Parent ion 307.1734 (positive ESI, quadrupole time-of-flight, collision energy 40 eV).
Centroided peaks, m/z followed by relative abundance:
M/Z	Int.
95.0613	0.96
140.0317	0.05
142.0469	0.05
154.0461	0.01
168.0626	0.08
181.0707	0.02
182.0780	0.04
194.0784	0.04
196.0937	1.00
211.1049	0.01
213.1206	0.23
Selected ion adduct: [M+H]+
Which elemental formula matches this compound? C16H20F2N4
Which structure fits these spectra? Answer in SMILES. Cc1n[nH]cc1CNCC1CCN(c2ccc(F)c(F)c2)C1
